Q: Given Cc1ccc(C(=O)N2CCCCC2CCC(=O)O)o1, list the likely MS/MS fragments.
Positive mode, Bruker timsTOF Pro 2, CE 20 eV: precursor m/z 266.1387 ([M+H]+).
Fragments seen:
+++, over 30%:
109.0291 [C6H5O2+]
++, 5 to 30%:
266.1400 [C14H20NO4+] / 140.1076 [C8H14NO+] / 248.1286 [C14H18NO3+]
Collision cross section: 157.4
